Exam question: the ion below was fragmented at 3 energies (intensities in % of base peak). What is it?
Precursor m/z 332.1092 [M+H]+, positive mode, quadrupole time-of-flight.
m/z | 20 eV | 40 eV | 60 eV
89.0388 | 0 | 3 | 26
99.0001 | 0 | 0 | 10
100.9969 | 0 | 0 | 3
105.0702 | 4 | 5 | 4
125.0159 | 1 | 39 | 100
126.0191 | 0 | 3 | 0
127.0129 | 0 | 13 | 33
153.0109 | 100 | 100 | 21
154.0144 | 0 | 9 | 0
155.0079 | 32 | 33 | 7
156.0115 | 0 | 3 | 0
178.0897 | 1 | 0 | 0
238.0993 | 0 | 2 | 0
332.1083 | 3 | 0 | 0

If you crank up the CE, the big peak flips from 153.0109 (C8H6ClO+) to 125.0159 (C7H6Cl+).
1. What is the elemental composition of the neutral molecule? C15H22ClNO3S
2. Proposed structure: CCN(C(=O)c1ccc(Cl)cc1C)C(C)CS(=O)(=O)CC
3. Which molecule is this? 4-chloro-N-[1-(ethanesulfonyl)propan-2-yl]-N-ethyl-2-methylbenzamide
